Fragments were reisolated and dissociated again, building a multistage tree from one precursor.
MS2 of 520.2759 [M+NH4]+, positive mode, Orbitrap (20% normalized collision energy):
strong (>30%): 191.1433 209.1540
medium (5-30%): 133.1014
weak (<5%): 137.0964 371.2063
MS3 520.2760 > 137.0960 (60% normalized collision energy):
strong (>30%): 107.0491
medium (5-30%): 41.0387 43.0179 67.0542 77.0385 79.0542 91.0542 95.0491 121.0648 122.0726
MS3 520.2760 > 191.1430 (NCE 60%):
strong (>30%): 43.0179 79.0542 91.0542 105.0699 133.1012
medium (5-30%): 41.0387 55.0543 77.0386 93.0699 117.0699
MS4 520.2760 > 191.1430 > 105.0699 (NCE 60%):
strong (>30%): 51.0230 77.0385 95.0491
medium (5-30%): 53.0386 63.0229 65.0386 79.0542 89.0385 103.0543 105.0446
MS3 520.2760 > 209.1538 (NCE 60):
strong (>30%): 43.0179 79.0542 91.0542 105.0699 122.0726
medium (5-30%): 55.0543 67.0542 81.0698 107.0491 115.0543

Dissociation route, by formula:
C24H42NO11+ -(C15H29NO10)-> C9H13O+
C24H42NO11+ -(C11H23NO10)-> C13H19O+ -(C5H10O)-> C8H9+
C24H42NO11+ -(C11H21NO9)-> C13H21O2+
Formula	C24H38O11
Np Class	Terpenoids > Apocarotenoids > Megastigmanes
Name	Salvionoside B
Smiles	CC1=CC(=O)CC(C)(C)C1C=CC(C)OC1OC(CO)C(O)C(O)C1OC1OCC(O)(CO)C1O
Reported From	Trifolium alexandrinum
